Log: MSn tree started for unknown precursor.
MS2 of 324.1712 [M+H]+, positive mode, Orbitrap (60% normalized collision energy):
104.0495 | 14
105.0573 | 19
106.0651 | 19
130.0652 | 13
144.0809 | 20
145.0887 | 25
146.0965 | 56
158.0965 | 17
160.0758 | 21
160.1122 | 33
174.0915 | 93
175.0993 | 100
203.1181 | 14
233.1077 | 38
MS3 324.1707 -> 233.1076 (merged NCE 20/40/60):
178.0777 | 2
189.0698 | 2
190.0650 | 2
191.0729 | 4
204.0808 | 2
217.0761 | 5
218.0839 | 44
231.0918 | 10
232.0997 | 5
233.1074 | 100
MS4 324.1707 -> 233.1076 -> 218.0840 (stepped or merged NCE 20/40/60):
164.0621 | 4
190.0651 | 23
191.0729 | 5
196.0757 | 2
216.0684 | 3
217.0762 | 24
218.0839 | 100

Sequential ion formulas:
C19H22N3O2+ -(C3H9NO2)-> C16H13N2+ -(CH3)-> C15H10N2+
Question: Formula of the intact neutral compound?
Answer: C19H21N3O2
Question: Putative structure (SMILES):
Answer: Cc1ccc(NC2CCCN(c3ccccc3)C2=O)cc1C(N)=O
